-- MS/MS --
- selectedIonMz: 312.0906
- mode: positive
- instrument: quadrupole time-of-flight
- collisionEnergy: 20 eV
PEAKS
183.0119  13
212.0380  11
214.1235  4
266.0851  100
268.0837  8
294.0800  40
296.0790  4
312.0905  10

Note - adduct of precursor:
[M+H]+
Empirical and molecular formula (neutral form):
C14H17NO5S
What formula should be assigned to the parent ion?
C14H18NO5S+
Can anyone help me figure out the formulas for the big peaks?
294.0800 C14H16NO4S+, 266.0851 C13H16NO3S+, 183.0119 C8H7O3S+
Key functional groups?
carboxylic acid, sulfonamide, benzene ring, piperidine
Can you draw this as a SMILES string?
O=C(O)C1CCCN(S(=O)(=O)c2cccc3c2OCC3)C1
Common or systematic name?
1-(2,3-dihydro-1-benzofuran-7-sulfonyl)piperidine-3-carboxylic acid
